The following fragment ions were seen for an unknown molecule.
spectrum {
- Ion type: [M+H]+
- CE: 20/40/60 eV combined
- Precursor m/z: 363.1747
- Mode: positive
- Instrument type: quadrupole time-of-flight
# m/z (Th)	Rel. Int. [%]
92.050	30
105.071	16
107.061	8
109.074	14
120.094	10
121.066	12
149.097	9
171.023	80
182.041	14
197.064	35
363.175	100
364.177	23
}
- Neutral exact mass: 362.1664
- Formula, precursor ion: C19H27N2O3S+
- MS2 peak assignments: 197.064 C10H13O2S+; 182.041 C9H10O2S+; 149.097 C10H13O+; 120.094 C9H12+; 92.050 C6H6N+
- Identify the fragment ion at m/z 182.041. C9H10O2S+
- How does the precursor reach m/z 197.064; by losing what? C9H14N2O
- Based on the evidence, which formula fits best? C19H26N2O3S
- What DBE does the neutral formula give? 8
- Which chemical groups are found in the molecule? sulfonamide, benzene ring, pyridine
- Annotated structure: CCCOc1cc(C)c(C(C)C)cc1S(=O)(=O)NCc1ccccn1
